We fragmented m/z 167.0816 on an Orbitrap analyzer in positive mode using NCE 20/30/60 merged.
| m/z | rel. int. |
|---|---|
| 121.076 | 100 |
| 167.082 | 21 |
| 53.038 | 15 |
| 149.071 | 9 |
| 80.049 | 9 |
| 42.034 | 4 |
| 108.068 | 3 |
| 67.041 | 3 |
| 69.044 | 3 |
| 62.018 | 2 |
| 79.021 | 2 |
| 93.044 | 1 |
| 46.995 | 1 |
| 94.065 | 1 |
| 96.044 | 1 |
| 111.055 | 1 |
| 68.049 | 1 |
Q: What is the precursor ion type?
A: [M+H]+
Q: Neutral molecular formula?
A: C8H10N2O2
Q: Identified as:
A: 3-(2-methylpyrimidin-4-yl)propanoic acid
Q: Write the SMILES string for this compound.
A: Cc1nccc(CCC(=O)O)n1
